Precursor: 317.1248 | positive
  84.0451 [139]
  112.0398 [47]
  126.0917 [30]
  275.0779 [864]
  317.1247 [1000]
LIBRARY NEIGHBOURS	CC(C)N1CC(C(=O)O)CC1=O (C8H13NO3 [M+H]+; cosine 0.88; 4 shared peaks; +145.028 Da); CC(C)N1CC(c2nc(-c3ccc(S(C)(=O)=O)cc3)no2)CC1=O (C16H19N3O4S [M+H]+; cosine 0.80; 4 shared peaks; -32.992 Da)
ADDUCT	[M+H]+
FORMULA	C15H16N4O4
FRAGMENTS	275.0779 C12H11N4O4+, 84.0451 C4H6NO+
NEUTRAL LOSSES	C3H6 (propene) to 275.0779
SMILES	CC(C)N1CC(c2nc(-c3ccc([N+](=O)[O-])cc3)no2)CC1=O
INSTRUMENT	Bruker timsTOF Pro 2
COLLISION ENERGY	20 eV
CCS	182.1
